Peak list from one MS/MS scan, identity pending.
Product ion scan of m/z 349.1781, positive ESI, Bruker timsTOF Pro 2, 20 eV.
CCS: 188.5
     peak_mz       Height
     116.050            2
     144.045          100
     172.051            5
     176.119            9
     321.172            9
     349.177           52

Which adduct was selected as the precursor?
[M+H]+
Uncharged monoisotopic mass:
348.1699
Determine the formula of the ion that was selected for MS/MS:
C19H21N6O+
Base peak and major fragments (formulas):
176.119 C10H14N3+; 172.051 C9H6N3O+
Fragment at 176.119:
C10H14N3+
For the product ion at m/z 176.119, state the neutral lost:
C9H7N3O
What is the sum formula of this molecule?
C19H20N6O
Rings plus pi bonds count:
13
Q: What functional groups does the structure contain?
amide, aniline nitrogen, benzene ring, pyridine, pyrrolidine
In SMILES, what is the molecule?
CN(C(=O)c1ccc(-n2ccnn2)cc1)c1cccnc1N1CCCC1
